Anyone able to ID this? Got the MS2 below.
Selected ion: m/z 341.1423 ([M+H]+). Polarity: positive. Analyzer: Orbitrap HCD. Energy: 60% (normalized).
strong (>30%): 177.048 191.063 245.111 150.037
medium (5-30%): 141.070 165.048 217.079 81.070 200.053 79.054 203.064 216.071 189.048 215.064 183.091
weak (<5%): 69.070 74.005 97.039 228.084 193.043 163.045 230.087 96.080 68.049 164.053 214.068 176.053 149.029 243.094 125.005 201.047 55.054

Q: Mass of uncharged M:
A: 340.1358
Q: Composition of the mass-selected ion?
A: C18H21N4OS+
Q: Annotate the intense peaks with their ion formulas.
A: 245.111 C14H17N2S+; 191.063 C10H11N2S+; 177.048 C9H9N2S+
Q: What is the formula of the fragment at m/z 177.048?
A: C9H9N2S+
Q: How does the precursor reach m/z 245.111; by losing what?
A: C4H4N2O
Q: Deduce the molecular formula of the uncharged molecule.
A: C18H20N4OS
Q: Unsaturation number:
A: 11
Q: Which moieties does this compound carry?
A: aniline nitrogen; benzene ring; piperidine; thiazole
Q: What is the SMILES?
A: Cc1ccc2nc(N3CCC(COc4cnccn4)CC3)sc2c1
